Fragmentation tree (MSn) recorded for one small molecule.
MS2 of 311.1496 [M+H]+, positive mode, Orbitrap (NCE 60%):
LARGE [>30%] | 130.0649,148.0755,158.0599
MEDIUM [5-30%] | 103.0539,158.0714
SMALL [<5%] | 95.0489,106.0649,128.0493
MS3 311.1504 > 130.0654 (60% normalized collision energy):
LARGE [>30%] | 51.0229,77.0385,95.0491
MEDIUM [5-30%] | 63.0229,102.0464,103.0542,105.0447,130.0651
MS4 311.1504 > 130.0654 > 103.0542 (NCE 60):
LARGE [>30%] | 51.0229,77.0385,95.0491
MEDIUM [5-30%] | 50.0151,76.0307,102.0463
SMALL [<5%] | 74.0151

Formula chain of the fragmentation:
C17H19N4O2+ -(C8H11N3O2)-> C9H8N+ -(CHN)-> C8H7+
Q: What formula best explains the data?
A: C17H18N4O2
Q: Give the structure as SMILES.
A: Cn1ccc2c(C(=O)N3CCC(c4ncon4)CC3)cccc21
